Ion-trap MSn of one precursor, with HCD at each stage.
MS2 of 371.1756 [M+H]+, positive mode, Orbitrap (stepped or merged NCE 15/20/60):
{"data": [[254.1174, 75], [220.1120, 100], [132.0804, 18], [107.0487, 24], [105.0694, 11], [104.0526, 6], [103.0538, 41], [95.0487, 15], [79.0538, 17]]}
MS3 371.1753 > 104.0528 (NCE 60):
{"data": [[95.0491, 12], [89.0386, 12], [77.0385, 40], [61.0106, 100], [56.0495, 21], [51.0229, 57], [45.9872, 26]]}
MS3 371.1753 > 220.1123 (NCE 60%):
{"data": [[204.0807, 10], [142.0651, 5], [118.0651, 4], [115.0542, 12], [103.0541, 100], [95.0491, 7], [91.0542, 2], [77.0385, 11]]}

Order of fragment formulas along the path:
C24H23N2O2+ -(C8H9NO2)-> C16H14N+
1. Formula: C24H22N2O2
2. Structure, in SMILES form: O=C(COc1ccccc1)NCC(c1ccccc1)c1c[nH]c2ccccc12
3. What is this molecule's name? N-[2-(1H-indol-3-yl)-2-phenylethyl]-2-phenoxyacetamide
